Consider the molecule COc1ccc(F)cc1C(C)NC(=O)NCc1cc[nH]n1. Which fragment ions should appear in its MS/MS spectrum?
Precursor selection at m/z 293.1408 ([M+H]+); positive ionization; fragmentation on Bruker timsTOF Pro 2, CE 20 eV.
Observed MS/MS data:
153.072 100
98.072 69
81.046 32
141.077 9
124.051 3
138.048 2
